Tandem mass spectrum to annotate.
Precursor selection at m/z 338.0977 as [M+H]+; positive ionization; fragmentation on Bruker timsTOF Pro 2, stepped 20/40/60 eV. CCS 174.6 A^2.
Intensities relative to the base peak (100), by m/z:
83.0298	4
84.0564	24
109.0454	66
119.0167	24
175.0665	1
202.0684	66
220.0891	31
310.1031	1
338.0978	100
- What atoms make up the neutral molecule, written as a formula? C15H16FN3O3S
- Connectivity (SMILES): O=C(Cc1cccc(F)c1)Nc1ccnn1C1CCS(=O)(=O)C1
